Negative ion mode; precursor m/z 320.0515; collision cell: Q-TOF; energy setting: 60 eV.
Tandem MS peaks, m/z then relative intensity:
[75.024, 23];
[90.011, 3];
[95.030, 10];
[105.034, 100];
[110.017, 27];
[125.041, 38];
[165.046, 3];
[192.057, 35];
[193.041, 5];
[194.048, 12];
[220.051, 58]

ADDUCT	[M-H]-
FORMULA	C14H12FN3O3S
SMILES	N(c1cccc2[nH]cnc12)S(=O)(=O)c1ccc(OC)cc1F
NAME	N-(1H-1,3-benzodiazol-4-yl)-2-fluoro-4-methoxybenzene-1-sulfonamide
